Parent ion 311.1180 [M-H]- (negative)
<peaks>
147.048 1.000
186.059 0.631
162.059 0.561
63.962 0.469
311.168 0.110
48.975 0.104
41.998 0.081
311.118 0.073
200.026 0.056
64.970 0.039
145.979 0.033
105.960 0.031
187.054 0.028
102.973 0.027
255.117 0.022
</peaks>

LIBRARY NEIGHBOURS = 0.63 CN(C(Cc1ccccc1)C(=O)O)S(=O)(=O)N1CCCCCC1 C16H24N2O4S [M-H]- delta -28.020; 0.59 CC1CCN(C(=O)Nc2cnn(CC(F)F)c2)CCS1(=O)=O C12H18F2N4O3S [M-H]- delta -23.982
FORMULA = C13H20N4O3S
SMILES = O=C(NS(=O)(=O)C1CCCCC1)c1cn(CC2CC2)nn1
INSTRUMENT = Orbitrap ID-X
COLLISION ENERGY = 30% (normalized)
